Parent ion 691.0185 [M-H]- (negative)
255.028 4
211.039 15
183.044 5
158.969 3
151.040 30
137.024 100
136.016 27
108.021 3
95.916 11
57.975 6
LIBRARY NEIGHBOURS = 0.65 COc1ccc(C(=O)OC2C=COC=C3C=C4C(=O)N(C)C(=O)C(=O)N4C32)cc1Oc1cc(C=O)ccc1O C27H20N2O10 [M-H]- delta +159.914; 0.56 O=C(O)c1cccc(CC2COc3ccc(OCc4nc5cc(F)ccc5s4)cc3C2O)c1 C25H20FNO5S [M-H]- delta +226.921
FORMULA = C28H24N2O11S4
CLASS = Diphenylethers
SMILES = COc1ccc(C(=O)OC2C=COC=C3C2N2C(=O)C4(OC)SSSSC2(C(=O)N4C)C3O)cc1Oc1cc(C=O)ccc1O
INSTRUMENT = Orbitrap ID-X
COLLISION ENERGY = NCE 60%
